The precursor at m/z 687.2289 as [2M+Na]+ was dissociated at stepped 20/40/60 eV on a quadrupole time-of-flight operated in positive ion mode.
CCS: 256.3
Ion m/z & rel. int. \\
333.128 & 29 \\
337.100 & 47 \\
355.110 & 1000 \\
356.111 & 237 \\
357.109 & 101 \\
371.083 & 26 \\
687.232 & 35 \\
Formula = C17H20N2O3S
